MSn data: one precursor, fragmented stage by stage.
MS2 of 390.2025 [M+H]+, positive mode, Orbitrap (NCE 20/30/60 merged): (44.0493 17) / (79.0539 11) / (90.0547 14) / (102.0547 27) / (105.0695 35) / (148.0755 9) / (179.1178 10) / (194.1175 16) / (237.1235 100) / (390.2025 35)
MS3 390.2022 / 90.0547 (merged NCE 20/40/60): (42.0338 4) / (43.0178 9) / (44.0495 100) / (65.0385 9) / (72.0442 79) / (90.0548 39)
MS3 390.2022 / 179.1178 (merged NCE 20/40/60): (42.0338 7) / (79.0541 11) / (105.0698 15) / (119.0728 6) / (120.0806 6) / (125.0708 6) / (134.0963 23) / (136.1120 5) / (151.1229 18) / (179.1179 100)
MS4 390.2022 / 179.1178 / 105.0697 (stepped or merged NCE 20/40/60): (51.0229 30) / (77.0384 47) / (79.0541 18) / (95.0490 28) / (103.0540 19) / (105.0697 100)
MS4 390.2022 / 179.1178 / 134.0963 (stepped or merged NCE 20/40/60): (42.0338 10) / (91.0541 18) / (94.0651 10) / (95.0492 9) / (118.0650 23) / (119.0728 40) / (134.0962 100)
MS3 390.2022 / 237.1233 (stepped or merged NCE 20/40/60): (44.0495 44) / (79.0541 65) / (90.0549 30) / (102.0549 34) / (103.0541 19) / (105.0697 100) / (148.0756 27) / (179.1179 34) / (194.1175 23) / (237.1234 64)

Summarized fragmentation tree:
C20H28N3O5+, minus C17H20N2O3 gives C3H8NO2+
C20H28N3O5+, minus C10H13NO4 gives C10H15N2O+, minus C2H6N2O gives C8H9+
C20H28N3O5+, minus C10H13NO4 gives C10H15N2O+, minus CH3NO gives C9H12N+
C20H28N3O5+, minus C8H11NO2 gives C12H17N2O3+
Question: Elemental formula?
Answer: C20H27N3O5
Question: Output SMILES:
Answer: O(C)c1cccc(NC(=O)N2C3CCC2CC2(C3)CN(C)C(=O)CO2)c1OC
